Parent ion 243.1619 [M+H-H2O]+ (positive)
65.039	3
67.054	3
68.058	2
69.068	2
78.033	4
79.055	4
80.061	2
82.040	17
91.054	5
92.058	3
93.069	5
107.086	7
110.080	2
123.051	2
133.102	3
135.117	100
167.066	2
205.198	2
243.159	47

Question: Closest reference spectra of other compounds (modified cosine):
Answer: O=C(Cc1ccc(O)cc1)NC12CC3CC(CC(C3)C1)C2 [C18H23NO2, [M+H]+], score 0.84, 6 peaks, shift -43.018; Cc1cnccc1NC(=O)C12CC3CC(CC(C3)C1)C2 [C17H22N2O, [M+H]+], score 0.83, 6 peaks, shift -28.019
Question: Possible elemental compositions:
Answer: C11H21FN4O2 (+1.3 ppm), C13H25ClN2O (-1.4 ppm), C14H20N4O (+5.7 ppm), C11H24N4OS (-7.3 ppm), C14H28S2 (+7.5 ppm); 6 CHNOPSFCl formulas within 10 ppm
Question: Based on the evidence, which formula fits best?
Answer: C14H20N4O
Question: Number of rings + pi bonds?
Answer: 7
Question: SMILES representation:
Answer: O=C(NCc1nnc[nH]1)C12CC3CC(CC(C3)C1)C2
Question: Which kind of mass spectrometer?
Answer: Bruker timsTOF Pro 2
Question: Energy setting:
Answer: stepped 20/40/60 eV
Question: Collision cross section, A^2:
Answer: 159.7
